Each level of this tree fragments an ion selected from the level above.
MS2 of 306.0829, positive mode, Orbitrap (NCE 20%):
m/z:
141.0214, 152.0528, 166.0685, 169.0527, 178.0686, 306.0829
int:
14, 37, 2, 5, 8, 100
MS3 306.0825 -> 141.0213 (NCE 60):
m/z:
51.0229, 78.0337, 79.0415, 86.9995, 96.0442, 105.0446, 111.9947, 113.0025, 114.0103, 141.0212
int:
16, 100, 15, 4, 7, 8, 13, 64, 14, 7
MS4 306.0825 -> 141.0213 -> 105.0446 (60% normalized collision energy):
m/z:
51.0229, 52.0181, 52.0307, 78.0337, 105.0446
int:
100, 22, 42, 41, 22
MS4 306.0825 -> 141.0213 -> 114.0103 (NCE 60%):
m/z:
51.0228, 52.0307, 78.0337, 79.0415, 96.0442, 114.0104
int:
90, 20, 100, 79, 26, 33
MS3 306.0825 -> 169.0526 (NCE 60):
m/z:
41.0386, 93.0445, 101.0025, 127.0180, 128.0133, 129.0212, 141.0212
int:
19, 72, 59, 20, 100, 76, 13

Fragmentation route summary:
C15H17ClN3S+ -(C9H11NS)-> C6H6ClN2+ -(ClH)-> C6H5N2+
C15H17ClN3S+ -(C9H11NS)-> C6H6ClN2+ -(CHN)-> C5H5ClN+
C15H17ClN3S+ -(C7H7NS)-> C8H10ClN2+
Which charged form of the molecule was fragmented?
[M+H]+
Suggest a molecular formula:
C15H16ClN3S
SMILES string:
Clc1cnccc1N1CC(N2CCc3sccc3C2)C1
